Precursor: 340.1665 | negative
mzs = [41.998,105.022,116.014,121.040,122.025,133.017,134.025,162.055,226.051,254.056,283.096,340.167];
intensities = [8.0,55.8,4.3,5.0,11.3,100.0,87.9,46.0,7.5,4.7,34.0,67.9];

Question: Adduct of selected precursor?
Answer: [M-H]-
Question: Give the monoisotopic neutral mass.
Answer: 341.1739
Question: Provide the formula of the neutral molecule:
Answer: C19H23N3O3
Question: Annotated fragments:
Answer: 283.096 C15H13N3O3-; 162.055 C9H8NO2-; 105.022 C6H3NO-
Question: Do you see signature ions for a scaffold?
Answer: 41.998 = cyanate
Question: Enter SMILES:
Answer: CCCCOc1ccc(C=NNC(=O)c2cccnc2)cc1OCC
Question: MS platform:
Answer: Orbitrap ID-X, MSn scans merged into one pseudo-MS2
Question: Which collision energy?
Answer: stepped or merged NCE 20/30/40/60
